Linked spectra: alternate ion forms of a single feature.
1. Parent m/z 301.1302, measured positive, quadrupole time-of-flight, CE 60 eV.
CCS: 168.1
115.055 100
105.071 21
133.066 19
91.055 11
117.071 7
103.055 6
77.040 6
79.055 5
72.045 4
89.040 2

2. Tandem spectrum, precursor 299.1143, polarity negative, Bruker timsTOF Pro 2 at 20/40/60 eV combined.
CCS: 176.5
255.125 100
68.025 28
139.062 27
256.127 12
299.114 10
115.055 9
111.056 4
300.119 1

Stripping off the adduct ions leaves 300.1229 from 301.1302 as [M+H]+; 300.1216 from 299.1143 as [M-H]-.
formula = C15H16N4O3
fragments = from the [M+H]+ precursor, 133.066 C9H9O+, 117.071 C9H9+, 115.055 C9H7+, 105.071 C8H9+, 91.055 C7H7+
smiles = OC(=O)C1CC(NC(=O)CCn2ccnn2)c2ccccc21
